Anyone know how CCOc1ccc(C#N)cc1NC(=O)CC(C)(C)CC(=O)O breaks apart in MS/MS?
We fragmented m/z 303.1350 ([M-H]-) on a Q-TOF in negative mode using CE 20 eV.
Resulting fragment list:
**LARGE (over 30%)** 303.136 [C16H19N2O4-],161.072 [C9H9N2O-],133.041 [C7H5N2O-]
**MEDIUM (5 to 30%)** 275.104 [C14H15N2O4-],259.145 [C15H19N2O2-],257.093 [C14H13N2O3-],231.114 [C13H15N2O2-],213.104 [C13H13N2O-],141.056 [C7H9O3-],132.033 [C7H4N2O-],97.065 [C6H9O-]
**SMALL (up to 5%)** 285.125 [C16H17N2O3-]
